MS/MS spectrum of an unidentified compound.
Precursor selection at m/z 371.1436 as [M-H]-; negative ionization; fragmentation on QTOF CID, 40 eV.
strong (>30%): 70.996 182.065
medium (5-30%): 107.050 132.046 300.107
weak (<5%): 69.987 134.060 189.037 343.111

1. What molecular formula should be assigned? C20H24N2O3S
2. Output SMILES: Cc1cccc2c1OCCC2NC(=O)c1sc(C2CCCOC2)nc1C
3. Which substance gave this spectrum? 4-methyl-N-[(4R)-8-methyl-3,4-dihydro-2H-1-benzopyran-4-yl]-2-(oxan-3-yl)-1,3-thiazole-5-carboxamide
